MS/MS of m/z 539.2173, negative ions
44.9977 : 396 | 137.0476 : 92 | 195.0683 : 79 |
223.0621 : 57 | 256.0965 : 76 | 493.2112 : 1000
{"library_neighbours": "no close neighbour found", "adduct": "[M+HCOO]-", "neutral_mass": "494.2206", "formula": "C31H30N2O4", "neutral_losses": "CH2O2 (formic acid from the adduct) to 493.2112", "rdbe": "18", "smiles": "Cc1ccc(C(NC(=O)Cc2ccc3oc(C(O)c4c(C)noc4C)cc3c2)c2ccccc2)c(C)c1", "instrument": "Orbitrap ID-X", "collision_energy": "merged NCE 15/20/60"}
